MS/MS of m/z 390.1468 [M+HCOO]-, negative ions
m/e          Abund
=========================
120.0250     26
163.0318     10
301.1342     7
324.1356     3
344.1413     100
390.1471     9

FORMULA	C18H20FN3O3
FRAGMENTS	344.1413 C18H19FN3O3-; 301.1342 C17H18FN2O2-; 163.0318 C8H4FN2O-; 120.0250 C7H3FN-
NEUTRAL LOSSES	CH2O2 (formic acid from the adduct) to 344.1413
SMILES	N#Cc1c(F)cccc1C(=O)N1CCC(C2OCCC2C(N)=O)CC1
INSTRUMENT	Bruker timsTOF Pro 2
COLLISION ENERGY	stepped 20/40/60 eV
CCS	187.9
